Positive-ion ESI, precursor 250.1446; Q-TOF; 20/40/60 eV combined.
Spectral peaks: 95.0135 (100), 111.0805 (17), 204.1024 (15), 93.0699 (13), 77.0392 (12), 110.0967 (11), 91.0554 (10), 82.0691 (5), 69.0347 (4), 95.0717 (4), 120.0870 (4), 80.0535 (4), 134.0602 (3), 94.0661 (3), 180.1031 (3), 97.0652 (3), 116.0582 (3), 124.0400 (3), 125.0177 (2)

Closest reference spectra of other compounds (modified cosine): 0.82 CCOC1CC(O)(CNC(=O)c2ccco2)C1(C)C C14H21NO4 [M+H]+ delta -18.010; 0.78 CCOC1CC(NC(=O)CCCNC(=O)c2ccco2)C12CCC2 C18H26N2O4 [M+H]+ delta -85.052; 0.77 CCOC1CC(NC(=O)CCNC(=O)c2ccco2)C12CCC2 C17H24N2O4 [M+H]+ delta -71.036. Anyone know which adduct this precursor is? [M+H-H2O]+. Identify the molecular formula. C14H21NO4. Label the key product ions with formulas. 204.1024 C12H14NO2+, 111.0805 C7H11O+, 95.0135 C5H3O2+, 93.0699 C7H9+, 77.0392 C6H5+. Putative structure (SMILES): C(NC(=O)c1ccoc1)C1(O)CC(OCC)C1(C)C.
